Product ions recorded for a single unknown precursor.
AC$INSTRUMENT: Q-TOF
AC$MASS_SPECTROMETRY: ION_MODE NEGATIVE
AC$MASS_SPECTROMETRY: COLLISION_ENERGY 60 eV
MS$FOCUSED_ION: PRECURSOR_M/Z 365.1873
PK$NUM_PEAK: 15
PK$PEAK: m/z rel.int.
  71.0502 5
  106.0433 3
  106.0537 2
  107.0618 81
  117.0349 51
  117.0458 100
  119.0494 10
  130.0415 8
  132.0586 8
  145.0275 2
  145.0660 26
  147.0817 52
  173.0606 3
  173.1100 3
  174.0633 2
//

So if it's [M-H]-, the molecule itself is 365.1873 + 1.0073 = 366.1946 Da.
Elemental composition C22H26N2O3 (+0.6 ppm, RDBE 11), picked from 50 formulas within 10 ppm.
Taking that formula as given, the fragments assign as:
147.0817 C10H11O-, loss of C12H14N2O2
145.0660 C10H9O-, loss of C12H16N2O2
117.0458 C7H5N2-, loss of C15H20O3
117.0349 C8H5O-, loss of C14H20N2O2
107.0618 C6H7N2-, loss of C16H18O3
Substructure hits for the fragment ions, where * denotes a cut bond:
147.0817 *CC1CCOc2ccccc21
145.0660 *CC1CCOc2ccccc21
117.0349 *CCOc1ccccc1*
Taken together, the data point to O=C(CC1CCOc2ccccc21)Nc1ccccc1N1CCC(O)CC1 (C22H26N2O3).
